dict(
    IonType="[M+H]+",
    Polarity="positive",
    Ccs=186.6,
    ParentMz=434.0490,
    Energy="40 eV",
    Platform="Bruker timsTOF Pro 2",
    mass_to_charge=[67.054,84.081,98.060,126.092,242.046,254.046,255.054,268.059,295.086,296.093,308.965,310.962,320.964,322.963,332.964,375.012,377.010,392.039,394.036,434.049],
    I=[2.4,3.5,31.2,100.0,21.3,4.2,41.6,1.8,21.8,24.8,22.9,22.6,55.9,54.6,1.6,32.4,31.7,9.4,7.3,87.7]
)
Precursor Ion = C17H17BrF4N3O+
Formula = C17H16BrF4N3O
Name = N-{1-[6-bromo-8-fluoro-2-(trifluoromethyl)quinolin-4-yl]piperidin-4-yl}acetamide
Smiles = CC(=O)NC1CCN(c2cc(C(F)(F)F)nc3c(F)cc(Br)cc23)CC1
